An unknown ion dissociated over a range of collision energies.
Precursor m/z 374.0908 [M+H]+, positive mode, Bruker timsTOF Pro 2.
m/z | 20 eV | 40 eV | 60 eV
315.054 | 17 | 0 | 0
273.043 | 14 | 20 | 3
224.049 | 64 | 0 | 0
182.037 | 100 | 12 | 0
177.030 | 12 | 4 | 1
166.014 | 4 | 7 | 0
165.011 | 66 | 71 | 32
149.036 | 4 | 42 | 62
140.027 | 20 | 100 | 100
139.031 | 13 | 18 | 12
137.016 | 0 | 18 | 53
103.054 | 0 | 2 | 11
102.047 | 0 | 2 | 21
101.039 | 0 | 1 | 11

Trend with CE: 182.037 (C9H9ClNO+) dominant early, 140.027 (C7H7ClN+) dominant late.
Fragments: 315.054 C16H12ClN2O3+; 182.037 C9H9ClNO+; 177.030 C8H5N2O3+; 165.011 C9H6ClO+; 140.027 C7H7ClN+; 139.031 C8H8Cl+; 137.016 C8H6Cl+; 103.054 C8H7+
Formula: C18H16ClN3O4
Smiles: CC(=O)NC(CC(=O)Nc1ccc2oc(=O)[nH]c2c1)c1ccc(Cl)cc1
